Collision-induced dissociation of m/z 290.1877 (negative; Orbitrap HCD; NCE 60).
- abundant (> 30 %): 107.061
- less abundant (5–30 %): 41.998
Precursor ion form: [M-H]-
Formula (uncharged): C16H25N3O2
Exercise: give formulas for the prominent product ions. 107.061 C6H7N2-; 41.998 CNO-
Structure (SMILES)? Cc1cnccc1NC(=O)NC(C)(CO)C1CCCCC1
